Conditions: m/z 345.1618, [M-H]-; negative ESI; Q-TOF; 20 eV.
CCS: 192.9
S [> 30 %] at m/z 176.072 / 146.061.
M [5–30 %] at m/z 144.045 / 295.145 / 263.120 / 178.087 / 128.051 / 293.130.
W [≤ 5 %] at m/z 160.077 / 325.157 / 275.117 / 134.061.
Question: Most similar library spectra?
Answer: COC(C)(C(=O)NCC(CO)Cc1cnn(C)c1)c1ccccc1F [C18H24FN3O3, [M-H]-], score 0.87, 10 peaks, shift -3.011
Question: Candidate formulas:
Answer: C19H23FN2O3 (-0.6 ppm), C14H23F5N2O2 (+3.2 ppm), C16H30ClF3S (-5.2 ppm), C15H27FN4S2 (+8.5 ppm), C20H21F3N2 (+9.8 ppm); 55 CHNOPSFCl formulas within 10 ppm
Question: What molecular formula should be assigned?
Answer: C19H23FN2O3
Question: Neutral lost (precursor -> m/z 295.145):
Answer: CH3FO
Question: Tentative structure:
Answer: c1(CC(CO)CNC(=O)C(C)(OC)c2ccccc2F)cccnc1
